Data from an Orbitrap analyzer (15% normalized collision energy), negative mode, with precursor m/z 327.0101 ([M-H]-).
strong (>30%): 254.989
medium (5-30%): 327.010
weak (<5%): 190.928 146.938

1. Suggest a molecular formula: C11H13BrN4O3
2. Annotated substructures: carboxylic acid, pyrazole, aryl bromide
3. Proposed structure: CC(C)c1nn2cnn(CCC(=O)O)c(=O)c2c1Br
